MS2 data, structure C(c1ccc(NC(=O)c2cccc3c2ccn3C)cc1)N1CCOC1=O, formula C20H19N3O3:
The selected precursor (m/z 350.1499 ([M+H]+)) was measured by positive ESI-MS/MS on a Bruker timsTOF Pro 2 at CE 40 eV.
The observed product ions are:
above 30% of base peak:
158.0607
5-30%:
130.0658 / 263.1180
below 5%:
132.0450 / 132.0815
